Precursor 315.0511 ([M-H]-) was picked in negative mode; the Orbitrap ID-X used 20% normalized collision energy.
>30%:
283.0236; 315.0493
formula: C16H12O7
smiles: O(C)Cc1c(O)cc2c(c1O)C(=O)c1c(O)cc(O)cc1C2=O
